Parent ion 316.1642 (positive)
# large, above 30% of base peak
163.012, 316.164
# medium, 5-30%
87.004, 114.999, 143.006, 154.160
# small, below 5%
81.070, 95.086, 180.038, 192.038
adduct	[M+H]+
formula	C15H20F3N3O
name	3-[3-(trifluoromethyl)-1H-pyrazole-5-carbonyl]-3-azaspiro[5.5]undecane
smiles	O=C(c1cc(C(F)(F)F)n[nH]1)N1CCC2(CCCCC2)CC1
instrument	Bruker timsTOF Pro 2
collision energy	20/40/60 eV combined
ccs	172.8
